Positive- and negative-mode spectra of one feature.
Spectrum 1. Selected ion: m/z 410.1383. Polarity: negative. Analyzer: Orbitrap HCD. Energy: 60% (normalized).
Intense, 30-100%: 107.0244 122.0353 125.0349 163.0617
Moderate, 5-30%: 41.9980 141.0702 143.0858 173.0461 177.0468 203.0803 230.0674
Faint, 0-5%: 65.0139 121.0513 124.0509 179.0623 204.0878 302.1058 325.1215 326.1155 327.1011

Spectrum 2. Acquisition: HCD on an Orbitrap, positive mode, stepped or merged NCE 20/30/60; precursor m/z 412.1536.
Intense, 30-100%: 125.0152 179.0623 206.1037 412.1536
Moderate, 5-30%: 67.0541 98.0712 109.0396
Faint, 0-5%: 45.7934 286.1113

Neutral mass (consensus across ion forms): 411.1456 from 410.1383 as [M-H]-, 411.1463 from 412.1536 as [M+H]+
1. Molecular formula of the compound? C21H22ClN5O2
2. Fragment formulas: from the [M+H]+ precursor, 206.1037 C9H12N5O+, 179.0623 C11H12Cl+, 125.0152 C7H6Cl+, 98.0712 C4H8N3+, 67.0541 C5H7+
3. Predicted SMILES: Cc1cc(NC(=O)C2(c3ccc(Cl)cc3)CCCC2)n(-c2nc(=O)cc(C)[nH]2)n1
